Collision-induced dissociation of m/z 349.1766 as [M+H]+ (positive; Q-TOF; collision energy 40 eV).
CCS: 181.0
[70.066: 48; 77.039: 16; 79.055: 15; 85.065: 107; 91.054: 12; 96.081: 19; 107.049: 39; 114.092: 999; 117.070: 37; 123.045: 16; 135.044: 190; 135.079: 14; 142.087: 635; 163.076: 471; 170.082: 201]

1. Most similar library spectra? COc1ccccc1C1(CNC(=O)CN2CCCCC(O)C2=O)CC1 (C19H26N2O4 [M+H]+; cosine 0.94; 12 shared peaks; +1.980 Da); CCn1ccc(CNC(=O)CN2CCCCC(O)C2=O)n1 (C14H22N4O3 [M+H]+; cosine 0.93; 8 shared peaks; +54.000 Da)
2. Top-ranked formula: C18H24N2O5
3. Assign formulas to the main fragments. 163.076 C10H11O2+, 142.087 C7H12NO2+, 114.092 C6H12NO+
4. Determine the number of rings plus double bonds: 8
5. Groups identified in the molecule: amide, lactam, alcohol, benzene ring
6. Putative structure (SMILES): O=C(CN1CCCCC(O)C1=O)NCc1cccc2c1OCCCO2
